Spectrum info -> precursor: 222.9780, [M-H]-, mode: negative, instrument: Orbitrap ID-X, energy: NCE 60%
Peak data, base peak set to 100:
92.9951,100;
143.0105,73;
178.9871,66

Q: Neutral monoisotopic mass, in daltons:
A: 223.9852
Q: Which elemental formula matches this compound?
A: C8H4ClF3O2
Q: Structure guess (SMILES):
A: O=C(O)c1ccc(Cl)cc1C(F)(F)F
